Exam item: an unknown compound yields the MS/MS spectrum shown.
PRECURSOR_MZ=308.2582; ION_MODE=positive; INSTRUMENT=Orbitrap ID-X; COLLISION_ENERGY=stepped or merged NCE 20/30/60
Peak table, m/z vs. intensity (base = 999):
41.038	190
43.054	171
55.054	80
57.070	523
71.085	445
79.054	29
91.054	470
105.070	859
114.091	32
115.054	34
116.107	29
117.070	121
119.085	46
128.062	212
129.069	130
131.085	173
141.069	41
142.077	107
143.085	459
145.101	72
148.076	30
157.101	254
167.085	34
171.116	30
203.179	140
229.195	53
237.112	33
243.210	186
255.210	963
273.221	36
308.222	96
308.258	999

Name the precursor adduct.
[M+H]+
Do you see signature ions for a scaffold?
91.054 = benzyl/tropylium; 57.070 = butyl cation
Deduce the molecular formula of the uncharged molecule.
C19H33NO2
Top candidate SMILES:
CCCCCCCCc1ccc(CCC(N)(CO)CO)cc1
Identify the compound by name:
Fingolimod
